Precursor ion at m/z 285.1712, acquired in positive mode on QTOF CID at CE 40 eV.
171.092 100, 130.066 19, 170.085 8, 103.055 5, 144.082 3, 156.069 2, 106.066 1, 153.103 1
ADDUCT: [M+H]+
FORMULA: C16H20N4O
FRAGMENTS: 171.092 C11H11N2+; 170.085 C11H10N2+
GROUPS: urea, benzene ring, imidazole
SMILES: Cn1ccnc1C(NC(=O)NCC1CC1)c1ccccc1
NAME: 3-(cyclopropylmethyl)-1-[(1-methyl-1H-imidazol-2-yl)(phenyl)methyl]urea
